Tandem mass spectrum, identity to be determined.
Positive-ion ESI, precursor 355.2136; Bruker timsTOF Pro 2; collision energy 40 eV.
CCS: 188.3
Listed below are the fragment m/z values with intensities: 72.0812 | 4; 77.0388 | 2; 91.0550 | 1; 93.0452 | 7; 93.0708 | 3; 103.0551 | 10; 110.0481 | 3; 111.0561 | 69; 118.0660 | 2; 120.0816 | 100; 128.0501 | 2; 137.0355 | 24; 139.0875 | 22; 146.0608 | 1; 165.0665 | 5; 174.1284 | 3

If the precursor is [M+H]+, then M = 355.2136 - 1.0073 = 354.2063 Da.
Even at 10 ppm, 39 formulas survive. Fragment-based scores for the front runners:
C17H27FN4O3 -1.1 ppm, 99%
C20H26N4O2 +2.1 ppm, 100%
C18H31N2O3P -2.6 ppm, 99%
C19H31ClN2O2 -3.1 ppm, 99%
Top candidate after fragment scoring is C20H26N4O2 at +2.1 ppm with RDBE 10.
Consistent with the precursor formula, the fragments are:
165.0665 C8H9N2O2+, loss of C12H18N2
139.0875 C7H11N2O+, loss of C13H16N2O
137.0355 C6H5N2O2+, loss of C14H22N2
120.0816 C8H10N+, loss of C12H17N3O2
111.0561 C5H7N2O+, loss of C15H20N2O
103.0551 C8H7+, loss of C12H20N4O2
93.0452 C5H5N2+, loss of C15H22N2O2
Fragment-to-structure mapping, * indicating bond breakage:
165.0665 *C(=O)Nc1cccnc1OCC
139.0875 *Nc1cccnc1OCC
137.0355 *Oc1ncccc1NC(*)=O
120.0816 *NCC(*)c1ccccc1
Assigned: 3-(2-ethoxypyridin-3-yl)-1-[2-phenyl-2-(pyrrolidin-1-yl)ethyl]urea / C20H26N4O2 / c1cccc(C(CNC(=O)Nc2cccnc2OCC)N2CCCC2)c1
